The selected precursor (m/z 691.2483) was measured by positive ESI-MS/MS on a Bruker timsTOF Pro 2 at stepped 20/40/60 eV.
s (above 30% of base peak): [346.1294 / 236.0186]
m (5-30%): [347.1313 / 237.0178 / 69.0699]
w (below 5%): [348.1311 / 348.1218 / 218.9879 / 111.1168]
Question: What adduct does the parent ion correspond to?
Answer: [2M+H]+
Question: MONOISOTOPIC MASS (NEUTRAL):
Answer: 345.1210
Question: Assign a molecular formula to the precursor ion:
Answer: C32H43F4N2O6S2+
Question: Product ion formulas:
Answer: 111.1168 C8H15+, 69.0699 C5H9+
Question: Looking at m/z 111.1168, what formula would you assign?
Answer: C8H15+
Question: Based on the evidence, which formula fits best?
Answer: C16H21F2NO3S
Question: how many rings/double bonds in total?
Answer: 6
Question: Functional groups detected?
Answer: amide, sulfone, benzene ring, aryl fluoride, long alkyl chain
Question: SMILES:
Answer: CS(=O)(=O)c1ccc(F)c(C(=O)NC2CCCCCCC2)c1F
